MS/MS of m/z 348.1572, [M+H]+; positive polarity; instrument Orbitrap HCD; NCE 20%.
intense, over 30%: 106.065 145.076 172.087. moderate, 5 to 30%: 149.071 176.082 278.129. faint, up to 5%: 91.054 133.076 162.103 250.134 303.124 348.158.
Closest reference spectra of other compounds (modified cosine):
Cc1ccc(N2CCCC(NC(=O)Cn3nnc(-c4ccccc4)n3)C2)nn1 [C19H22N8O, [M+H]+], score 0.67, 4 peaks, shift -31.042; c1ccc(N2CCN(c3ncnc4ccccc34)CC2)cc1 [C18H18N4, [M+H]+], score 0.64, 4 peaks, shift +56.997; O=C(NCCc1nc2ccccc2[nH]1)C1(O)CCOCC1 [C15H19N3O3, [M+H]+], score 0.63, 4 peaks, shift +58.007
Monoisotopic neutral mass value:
347.1495
Which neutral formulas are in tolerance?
C13H28F2NO3PS (+1.1 ppm), C18H17N7O (+1.3 ppm), C10H18F5N7O (+1.8 ppm), C16H22N5O2P (-3.4 ppm), C23H19F2N (+3.9 ppm); 33 CHNOPSFCl formulas within 5 ppm
Molecular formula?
C18H17N7O
Compound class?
Benzenoids > Benzene and substituted derivatives > Phenylacetamides
Any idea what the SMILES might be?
O=C(NCCc1nc2ccccc2[nH]1)C(c1ccccc1)n1cnnn1
